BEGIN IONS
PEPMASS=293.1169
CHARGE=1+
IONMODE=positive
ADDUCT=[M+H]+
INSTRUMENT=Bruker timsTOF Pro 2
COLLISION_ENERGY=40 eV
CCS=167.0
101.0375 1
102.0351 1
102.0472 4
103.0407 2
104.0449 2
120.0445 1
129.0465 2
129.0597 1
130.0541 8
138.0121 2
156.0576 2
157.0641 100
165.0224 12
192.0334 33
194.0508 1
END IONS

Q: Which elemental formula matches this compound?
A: C14H17ClN4O
Q: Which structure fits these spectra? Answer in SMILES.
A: c1c(Cl)ccc(CN2CC(CCO)C2)c1-n1cncn1
